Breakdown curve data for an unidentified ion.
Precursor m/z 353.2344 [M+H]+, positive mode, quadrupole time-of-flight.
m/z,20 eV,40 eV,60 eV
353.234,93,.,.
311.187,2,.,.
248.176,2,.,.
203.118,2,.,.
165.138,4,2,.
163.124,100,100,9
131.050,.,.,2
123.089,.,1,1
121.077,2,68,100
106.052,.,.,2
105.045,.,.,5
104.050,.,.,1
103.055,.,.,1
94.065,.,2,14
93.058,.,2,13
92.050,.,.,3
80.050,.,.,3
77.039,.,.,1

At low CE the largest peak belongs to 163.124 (C10H15N2+); by high CE, 121.077 (C7H9N2+) is largest.
fragments: 163.124 C10H15N2+; 121.077 C7H9N2+; 94.065 C6H8N+; 93.058 C6H7N+
formula: C21H28N4O
smiles: CC(C)N(C)c1ccc(CN2CCNC(=O)CC2c2ccccc2)cn1
